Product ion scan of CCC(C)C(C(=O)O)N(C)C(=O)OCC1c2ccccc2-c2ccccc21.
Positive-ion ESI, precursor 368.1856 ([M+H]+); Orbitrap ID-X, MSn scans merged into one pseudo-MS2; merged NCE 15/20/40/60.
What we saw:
tall (>30%): 100.112,178.078,179.086 | medium (5-30%): 69.070,71.073,146.117,150.046,152.062
